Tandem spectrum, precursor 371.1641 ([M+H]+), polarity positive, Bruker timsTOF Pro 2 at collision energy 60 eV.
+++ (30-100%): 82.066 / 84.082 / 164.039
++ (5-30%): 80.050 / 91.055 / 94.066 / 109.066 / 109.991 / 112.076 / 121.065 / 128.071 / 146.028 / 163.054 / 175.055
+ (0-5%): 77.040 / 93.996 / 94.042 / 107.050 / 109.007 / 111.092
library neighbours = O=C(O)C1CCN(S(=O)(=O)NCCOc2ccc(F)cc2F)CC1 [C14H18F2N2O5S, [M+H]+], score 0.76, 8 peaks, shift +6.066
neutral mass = 370.1562
formula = C17H26N2O5S
fragments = 164.039 C5H10NO3S+; 112.076 C6H10NO+; 84.082 C5H10N+; 82.066 C5H8N+; 80.050 C5H6N+
name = 1-{[2-(3-methylphenoxy)butyl]sulfamoyl}piperidine-4-carboxylic acid
smiles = CCC(CNS(=O)(=O)N1CCC(C(=O)O)CC1)Oc1cccc(C)c1
